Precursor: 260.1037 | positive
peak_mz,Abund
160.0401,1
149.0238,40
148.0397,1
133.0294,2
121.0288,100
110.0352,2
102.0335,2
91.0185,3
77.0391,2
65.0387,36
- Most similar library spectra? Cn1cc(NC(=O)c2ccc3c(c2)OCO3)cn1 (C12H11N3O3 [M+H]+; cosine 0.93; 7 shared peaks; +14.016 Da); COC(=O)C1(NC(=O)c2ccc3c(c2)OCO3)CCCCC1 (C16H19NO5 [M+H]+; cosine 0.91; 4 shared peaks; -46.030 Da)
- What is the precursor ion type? [M+H]+
- Neutral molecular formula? C13H13N3O3
- What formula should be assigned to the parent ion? C13H14N3O3+
- The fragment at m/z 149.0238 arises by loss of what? C5H9N3
- Notes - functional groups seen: amide, benzene ring, pyrazole
- Name: N-(1-ethyl-1H-pyrazol-4-yl)-1,3-dioxaindane-5-carboxamide
- Canonical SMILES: C1Oc2ccc(C(=O)Nc3cnn(CC)c3)cc2O1
- Instrument: Bruker timsTOF Pro 2
- Which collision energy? 60 eV
- CCS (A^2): 163.2
